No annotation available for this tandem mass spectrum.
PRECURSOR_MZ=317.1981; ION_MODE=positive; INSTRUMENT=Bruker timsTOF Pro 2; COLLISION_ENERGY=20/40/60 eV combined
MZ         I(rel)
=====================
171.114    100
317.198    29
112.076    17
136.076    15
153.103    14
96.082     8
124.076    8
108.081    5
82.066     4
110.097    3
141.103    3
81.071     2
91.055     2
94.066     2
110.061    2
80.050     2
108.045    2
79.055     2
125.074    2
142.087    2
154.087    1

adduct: [M+H]+
neutral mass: 316.1899
precursor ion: C17H25N4O2+
fragments: 171.114 C8H15N2O2+, 153.103 C8H13N2O+, 136.076 C8H10NO+, 112.076 C6H10NO+, 96.082 C6H10N+
formula: C17H24N4O2
rdbe: 8
groups: amide, alcohol, tertiary amine, benzene ring, piperidine, imidazole
smiles: N1(CCc2nc3ccccc3n2C)CCCC(O)(CC(N)=O)C1
